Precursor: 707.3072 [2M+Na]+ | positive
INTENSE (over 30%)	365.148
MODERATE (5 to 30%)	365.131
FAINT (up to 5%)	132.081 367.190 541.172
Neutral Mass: 342.1580
Formula: C19H22N2O4
Smiles: o1ccc(C(=O)NC2CCN(C(=O)c3ccc(OCC)cc3)CC2)c1
Instrument: Bruker timsTOF Pro 2
Collision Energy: 60 eV
Ccs: 272.2
